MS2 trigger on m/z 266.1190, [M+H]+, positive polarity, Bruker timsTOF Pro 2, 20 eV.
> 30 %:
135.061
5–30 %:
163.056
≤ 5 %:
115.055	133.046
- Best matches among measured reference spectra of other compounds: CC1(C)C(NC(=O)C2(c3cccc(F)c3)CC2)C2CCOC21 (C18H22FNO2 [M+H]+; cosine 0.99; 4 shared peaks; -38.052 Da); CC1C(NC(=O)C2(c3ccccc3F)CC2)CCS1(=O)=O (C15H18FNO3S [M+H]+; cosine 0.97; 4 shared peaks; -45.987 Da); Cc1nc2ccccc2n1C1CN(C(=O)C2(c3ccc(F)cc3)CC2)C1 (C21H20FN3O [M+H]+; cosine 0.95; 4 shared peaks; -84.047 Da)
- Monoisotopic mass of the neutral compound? 265.1114
- What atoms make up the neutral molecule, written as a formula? C14H16FNO3
- In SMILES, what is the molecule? c1(C2(C(=O)N(CC)CC(=O)O)CC2)ccccc1F
